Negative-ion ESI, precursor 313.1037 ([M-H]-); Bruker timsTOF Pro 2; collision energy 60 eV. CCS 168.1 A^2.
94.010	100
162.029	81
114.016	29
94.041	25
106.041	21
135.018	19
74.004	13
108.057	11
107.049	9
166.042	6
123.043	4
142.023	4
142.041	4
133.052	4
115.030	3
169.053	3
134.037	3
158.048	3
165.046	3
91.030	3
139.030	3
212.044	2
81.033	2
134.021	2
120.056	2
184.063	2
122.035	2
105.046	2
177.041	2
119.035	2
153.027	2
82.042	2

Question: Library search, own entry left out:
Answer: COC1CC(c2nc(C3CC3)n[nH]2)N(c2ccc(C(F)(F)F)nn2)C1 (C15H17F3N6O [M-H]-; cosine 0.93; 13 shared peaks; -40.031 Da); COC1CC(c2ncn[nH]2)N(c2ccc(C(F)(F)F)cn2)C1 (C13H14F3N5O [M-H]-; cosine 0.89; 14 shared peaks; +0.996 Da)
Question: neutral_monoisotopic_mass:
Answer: 314.1103
Question: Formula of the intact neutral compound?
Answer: C12H13F3N6O
Question: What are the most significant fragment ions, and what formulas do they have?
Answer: 162.029 C5H3F3N3-, 134.037 C6H4N3O-, 133.052 C6H5N4-, 114.016 C5H2F2N-, 108.057 C5H6N3-, 106.041 C5H4N3-, 94.041 C4H4N3-
Question: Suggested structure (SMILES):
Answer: COC1CC(c2ncn[nH]2)N(c2ccc(C(F)(F)F)nn2)C1
Question: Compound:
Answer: 3-[(2S,4R)-4-methoxy-2-(1H-1,2,4-triazol-5-yl)pyrrolidin-1-yl]-6-(trifluoromethyl)pyridazine
